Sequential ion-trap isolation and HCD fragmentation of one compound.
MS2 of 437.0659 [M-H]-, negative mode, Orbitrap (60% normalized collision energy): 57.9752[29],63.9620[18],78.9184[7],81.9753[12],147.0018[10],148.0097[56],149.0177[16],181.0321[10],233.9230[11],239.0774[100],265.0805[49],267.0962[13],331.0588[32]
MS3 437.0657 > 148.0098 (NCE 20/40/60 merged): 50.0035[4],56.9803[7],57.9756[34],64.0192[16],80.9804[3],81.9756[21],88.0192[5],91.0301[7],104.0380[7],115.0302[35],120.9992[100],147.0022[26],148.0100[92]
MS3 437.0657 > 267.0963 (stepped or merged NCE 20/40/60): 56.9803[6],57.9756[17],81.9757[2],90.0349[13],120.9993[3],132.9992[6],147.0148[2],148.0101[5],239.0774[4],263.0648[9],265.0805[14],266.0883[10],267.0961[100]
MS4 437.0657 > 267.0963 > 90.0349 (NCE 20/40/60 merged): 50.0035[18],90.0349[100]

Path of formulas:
C19H21N2O4S3- -(C12H17O4S2)-> C7H4N2S-
1. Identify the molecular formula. C19H22N2O4S3
2. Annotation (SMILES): CCCS(=O)(=O)c1nc2ccc(NS(=O)(=O)c3cc(C)c(C)cc3C)cc2s1
3. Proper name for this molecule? 2,4,5-TRIMETHYL-N-[2-(PROPANE-1-SULFONYL)-1,3-BENZOTHIAZOL-6-YL]BENZENE-1-SULFONAMIDE
